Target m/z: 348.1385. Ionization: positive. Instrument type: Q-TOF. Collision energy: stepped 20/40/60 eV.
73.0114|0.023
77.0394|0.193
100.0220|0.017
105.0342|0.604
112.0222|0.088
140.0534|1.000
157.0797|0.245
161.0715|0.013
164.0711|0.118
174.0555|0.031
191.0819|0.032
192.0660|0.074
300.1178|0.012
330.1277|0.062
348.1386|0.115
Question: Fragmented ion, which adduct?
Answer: [M+H]+
Question: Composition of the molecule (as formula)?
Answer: C17H21N3O3S
Question: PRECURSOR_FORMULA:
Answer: C17H22N3O3S+
Question: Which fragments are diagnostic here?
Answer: 105.0342 = benzoyl, 77.0394 = phenyl
Question: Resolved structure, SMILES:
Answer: CCC(NC(=O)C(CO)NC(=O)c1ccccc1)c1nc(C)cs1
